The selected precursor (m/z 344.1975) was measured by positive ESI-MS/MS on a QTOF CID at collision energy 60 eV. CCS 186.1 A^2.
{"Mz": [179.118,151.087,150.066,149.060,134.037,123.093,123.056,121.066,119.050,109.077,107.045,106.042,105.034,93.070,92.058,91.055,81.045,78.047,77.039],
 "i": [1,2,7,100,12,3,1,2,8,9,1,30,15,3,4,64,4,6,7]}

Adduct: [M+H]+
Neutral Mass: 343.1896
Formula: C19H25N3O3
Smiles: c1nn(CC)cc1C1OCCCC1NC(=O)c1ccc(C)cc1OC
